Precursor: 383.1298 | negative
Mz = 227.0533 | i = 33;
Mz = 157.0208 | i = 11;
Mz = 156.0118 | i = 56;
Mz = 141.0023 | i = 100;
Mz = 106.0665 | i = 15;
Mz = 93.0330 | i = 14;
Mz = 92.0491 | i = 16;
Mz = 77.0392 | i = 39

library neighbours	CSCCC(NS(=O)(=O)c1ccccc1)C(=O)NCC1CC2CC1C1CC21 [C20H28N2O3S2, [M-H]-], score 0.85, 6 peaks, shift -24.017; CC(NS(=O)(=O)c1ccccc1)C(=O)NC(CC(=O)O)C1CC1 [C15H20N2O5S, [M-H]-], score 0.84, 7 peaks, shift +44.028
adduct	[M-H]-
candidate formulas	C22H21FO5 (-0.6 ppm), C15H27ClFN2O4P (-2.7 ppm), C17H24N2O6S (+4.1 ppm), C17H25ClN4O2S (-4.2 ppm), C13H23F6N2O2P (-8.0 ppm); 130 CHNOPSFCl formulas within 10 ppm
formula	C17H24N2O6S
groups	carboxylic acid, amide, methoxy, sulfonamide, benzene ring
smiles	c1(C(=O)O)ccc(S(=O)(=O)NCC(=O)N(C)C2CCC(OC)CC2)cc1
name	4-({[(4-methoxycyclohexyl)(methyl)carbamoyl]methyl}sulfamoyl)benzoic acid
instrument	Bruker timsTOF Pro 2
collision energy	60 eV
ccs	193.3
